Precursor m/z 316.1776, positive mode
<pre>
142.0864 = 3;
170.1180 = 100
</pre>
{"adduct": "[M+H]+", "neutral_mass": "315.1695", "formula": "C16H21N5O2", "precursor_ion": "C16H22N5O2+", "smiles": "CCOC(=O)C1CCCN(Cc2nnnn2-c2ccccc2)C1", "instrument": "Bruker timsTOF Pro 2", "collision_energy": "20 eV", "ccs": "177.5"}
